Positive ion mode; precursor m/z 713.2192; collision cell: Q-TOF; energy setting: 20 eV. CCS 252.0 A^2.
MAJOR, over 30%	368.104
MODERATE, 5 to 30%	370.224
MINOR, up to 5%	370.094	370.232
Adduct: [2M+Na]+
Neutral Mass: 345.1147
Formula: C17H19N3O3S
Precursor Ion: C34H38N6NaO6S2+
Fragments: 368.104 C17H19N3NaO3S+
Rdbe: 10
